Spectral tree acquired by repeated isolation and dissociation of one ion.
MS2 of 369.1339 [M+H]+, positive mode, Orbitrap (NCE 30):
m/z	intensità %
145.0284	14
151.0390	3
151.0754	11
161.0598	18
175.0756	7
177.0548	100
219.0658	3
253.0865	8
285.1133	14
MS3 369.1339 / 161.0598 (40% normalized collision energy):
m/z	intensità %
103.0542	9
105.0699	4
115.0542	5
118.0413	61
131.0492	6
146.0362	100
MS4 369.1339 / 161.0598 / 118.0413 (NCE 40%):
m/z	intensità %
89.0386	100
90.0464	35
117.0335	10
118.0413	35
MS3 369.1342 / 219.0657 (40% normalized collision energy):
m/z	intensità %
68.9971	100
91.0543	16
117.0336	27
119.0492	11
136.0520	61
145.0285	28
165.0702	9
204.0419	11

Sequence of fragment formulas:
C21H21O6+, minus C11H12O4 gives C10H9O2+, minus C2H3O gives C8H6O+
C21H21O6+, minus C9H10O2 gives C12H11O4+
Determine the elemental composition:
C21H20O6
Which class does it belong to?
Phenylpropanoids and polyketides > Diarylheptanoids > Linear diarylheptanoids
Structure, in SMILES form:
COc1cc(C=CC(=O)CC(=O)C=Cc2ccc(O)c(OC)c2)ccc1O
What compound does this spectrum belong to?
curcumin
Exam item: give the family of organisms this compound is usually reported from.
Zingiberaceae
